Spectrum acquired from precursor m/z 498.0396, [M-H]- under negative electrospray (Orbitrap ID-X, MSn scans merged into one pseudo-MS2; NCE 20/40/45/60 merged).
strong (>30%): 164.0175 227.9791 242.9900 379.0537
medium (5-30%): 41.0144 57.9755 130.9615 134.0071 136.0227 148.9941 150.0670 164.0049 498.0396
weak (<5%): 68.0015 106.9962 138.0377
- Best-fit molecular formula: C18H21N5O4S4
- What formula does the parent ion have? C18H20N5O4S4-
- Assign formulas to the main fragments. 242.9900 C8H7N2O3S2-, 227.9791 C8H6NO3S2-, 164.0175 C8H6NOS-
- SMILES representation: c1c(S(=O)(=O)N2CCC(C(=O)Nc3nnc(SCC)s3)CC2)ccc2c1sc(=O)n2C
